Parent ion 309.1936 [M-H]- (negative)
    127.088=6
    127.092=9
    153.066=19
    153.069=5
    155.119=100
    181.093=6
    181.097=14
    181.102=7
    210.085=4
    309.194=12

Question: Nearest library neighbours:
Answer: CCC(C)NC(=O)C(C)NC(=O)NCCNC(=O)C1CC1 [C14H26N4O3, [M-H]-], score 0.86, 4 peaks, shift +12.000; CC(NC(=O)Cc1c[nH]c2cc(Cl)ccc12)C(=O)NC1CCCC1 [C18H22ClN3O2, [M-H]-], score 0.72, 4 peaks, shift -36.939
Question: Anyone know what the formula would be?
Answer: C15H26N4O3
Question: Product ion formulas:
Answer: 181.097 C9H13N2O2-; 155.119 C8H15N2O-; 153.066 C7H9N2O2-
Question: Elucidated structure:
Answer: O=C(CNC(=O)NCCNC(=O)C1CC1)NC1CCCCC1
Question: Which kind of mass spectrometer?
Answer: Bruker timsTOF Pro 2
Question: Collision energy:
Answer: stepped 20/40/60 eV
Question: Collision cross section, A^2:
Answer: 177.6
